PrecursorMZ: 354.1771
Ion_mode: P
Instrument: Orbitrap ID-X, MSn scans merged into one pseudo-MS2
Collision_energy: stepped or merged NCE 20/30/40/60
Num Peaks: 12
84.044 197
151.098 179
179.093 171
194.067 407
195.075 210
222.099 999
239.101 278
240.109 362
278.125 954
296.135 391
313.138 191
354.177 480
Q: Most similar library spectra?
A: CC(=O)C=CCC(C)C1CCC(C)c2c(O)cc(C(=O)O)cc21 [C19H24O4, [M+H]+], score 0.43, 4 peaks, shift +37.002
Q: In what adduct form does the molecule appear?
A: [M+H]+
Q: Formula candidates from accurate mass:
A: C15H23N5O5 (-0.3 ppm), C13H25F2N5O2S (+0.3 ppm), C15H31NO4S2 (+1.1 ppm); 22 CHNOPSFCl formulas within 5 ppm
Q: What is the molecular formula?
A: C15H23N5O5
Q: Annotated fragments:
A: 296.135 C12H18N5O4+; 278.125 C12H16N5O3+; 240.109 C9H14N5O3+; 222.099 C9H12N5O2+; 194.067 C7H8N5O2+
Q: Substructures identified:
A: alcohol, imidazole, pyrimidine
Q: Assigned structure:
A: C=CCOCC(O)Cn1c(NCC(C)O)nc2c1c(=O)[nH]c(=O)n2C
